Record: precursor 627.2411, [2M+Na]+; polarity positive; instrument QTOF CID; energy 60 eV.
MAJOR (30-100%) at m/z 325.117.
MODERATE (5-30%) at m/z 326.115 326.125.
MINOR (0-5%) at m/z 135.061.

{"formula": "C16H18N2O4"}
